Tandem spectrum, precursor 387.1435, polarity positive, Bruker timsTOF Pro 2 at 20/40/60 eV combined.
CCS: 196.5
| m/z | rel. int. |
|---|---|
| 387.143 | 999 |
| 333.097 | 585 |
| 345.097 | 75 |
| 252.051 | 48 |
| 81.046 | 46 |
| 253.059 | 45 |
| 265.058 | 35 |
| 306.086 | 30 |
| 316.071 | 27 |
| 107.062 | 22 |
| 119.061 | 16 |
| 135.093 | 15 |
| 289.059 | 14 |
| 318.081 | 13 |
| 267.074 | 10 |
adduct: [M+H]+
neutral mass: 386.1354
precursor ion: C20H18F3N4O+
formula: C20H17F3N4O
rdbe: 13
smiles: O=c1c2ccc(C(F)(F)F)cc2nc2n1CCC2=Cc1ccnn1C1CCC1
